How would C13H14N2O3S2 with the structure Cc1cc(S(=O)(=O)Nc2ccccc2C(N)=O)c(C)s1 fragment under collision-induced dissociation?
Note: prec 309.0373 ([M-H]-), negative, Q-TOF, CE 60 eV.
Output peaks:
strong (>30%): 92.050 [C6H6N-] 110.020 [C6H6S-] 117.046 [C7H5N2-]
medium (5-30%): 111.028 [C6H7S-]
weak (<5%): 79.981 [H2NO2S-] 91.042 109.013 [C6H5S-] 115.029 [C7H3N2-] 145.042
CCS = 166.2
